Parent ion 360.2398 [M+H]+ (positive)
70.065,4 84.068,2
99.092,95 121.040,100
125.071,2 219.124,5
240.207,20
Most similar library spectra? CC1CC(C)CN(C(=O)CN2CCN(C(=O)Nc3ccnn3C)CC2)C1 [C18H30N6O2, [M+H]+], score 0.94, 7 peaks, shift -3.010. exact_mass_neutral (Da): 359.2321. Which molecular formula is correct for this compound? C19H29N5O2. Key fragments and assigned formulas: 240.207 C13H26N3O+, 219.124 C11H15N4O+, 121.040 C6H5N2O+, 99.092 C5H11N2+, 70.065 C4H8N+. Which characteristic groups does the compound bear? amide; tertiary amine; urea; pyridine; piperazine. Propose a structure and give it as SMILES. C1CN(C(=O)Nc2cccnc2)CCN1CC(=O)NC1CCCC(C)C1. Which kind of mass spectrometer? Bruker timsTOF Pro 2. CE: 40 eV. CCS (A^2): 192.3.
